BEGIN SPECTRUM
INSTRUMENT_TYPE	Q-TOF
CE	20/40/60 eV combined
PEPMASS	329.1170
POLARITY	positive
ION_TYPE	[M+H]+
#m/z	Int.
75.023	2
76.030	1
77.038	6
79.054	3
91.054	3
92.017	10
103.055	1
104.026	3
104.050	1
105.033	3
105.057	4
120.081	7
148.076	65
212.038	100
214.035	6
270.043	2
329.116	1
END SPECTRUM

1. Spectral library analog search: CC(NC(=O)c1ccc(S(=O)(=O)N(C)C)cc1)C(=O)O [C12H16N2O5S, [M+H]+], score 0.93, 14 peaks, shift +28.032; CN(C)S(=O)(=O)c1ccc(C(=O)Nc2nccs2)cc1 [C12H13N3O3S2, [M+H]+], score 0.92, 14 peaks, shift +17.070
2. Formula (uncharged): C14H20N2O5S
3. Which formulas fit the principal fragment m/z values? 212.038 C9H10NO3S+; 92.017 C2H6NOS+; 77.038 C6H5+
4. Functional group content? ester, amide, sulfonamide, benzene ring
5. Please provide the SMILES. c1cc(S(=O)(=O)N(C)C)ccc1C(=O)OCC(=O)NC(C)C
6. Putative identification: [(propan-2-yl)carbamoyl]methyl 4-(dimethylsulfamoyl)benzoate
